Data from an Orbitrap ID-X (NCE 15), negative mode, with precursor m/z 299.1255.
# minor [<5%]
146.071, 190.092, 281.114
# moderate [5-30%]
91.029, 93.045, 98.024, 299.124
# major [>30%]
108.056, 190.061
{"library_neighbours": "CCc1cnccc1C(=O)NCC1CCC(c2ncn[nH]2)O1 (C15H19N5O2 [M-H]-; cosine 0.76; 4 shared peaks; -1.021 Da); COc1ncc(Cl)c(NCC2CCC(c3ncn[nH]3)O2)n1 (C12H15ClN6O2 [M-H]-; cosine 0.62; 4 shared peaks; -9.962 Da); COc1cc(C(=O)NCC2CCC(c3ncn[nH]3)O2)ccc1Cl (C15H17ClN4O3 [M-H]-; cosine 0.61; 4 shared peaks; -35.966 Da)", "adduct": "[M-H]-", "formula": "C14H16N6O2", "precursor_ion": "C14H15N6O2-", "rdbe": "10", "smiles": "O=C(CCC(=O)NN=Cc1ccc[nH]1)NN=Cc1ccc[nH]1"}
